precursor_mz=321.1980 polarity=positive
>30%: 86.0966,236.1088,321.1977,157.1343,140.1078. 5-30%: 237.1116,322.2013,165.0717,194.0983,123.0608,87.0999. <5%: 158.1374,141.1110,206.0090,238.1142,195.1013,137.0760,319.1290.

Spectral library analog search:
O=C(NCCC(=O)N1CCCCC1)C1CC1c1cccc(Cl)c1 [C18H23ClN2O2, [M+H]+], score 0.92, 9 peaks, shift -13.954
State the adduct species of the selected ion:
[M+H]+
Possible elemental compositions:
C20H29ClO (+0.1 ppm), C18H25FN2O2 (+2.2 ppm), C18H28N2OS (-4.7 ppm), C15H26F6 (-9.8 ppm); 20 CHNOPSFCl formulas within 10 ppm
What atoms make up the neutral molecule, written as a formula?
C18H25FN2O2
What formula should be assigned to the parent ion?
C18H26FN2O2+
Identify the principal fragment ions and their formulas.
236.1088 C13H15FNO2+; 194.0983 C11H13FNO+; 165.0717 C10H10FO+; 157.1343 C8H17N2O+; 140.1078 C8H14NO+; 123.0608 C8H8F+; 86.0966 C5H12N+
Substructures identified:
amide; benzene ring; piperidine; aryl fluoride
SMILES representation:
CC(CC(=O)NCCC(=O)N1CCCCC1)c1ccccc1F
Record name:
3-(2-fluorophenyl)-N-[3-oxo-3-(piperidin-1-yl)propyl]butanamide
MS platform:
Bruker timsTOF Pro 2
CE:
20 eV
CCS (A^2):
173.3
